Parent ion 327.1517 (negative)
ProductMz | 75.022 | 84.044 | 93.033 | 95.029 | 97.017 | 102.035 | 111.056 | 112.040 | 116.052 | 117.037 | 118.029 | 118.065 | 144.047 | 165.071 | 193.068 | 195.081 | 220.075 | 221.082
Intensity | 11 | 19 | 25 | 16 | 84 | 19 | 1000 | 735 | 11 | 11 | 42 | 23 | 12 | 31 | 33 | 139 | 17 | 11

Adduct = [M-H]-
Formula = C19H21FN2O2
Fragments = 112.040 C5H6NO2-, 111.056 C5H7N2O-, 97.017 C4H3NO2-
Smiles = CC(CC(N)=O)C(=O)NC(Cc1ccccc1)c1ccccc1F
Instrument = Bruker timsTOF Pro 2
Collision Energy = 60 eV
Ccs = 178.5
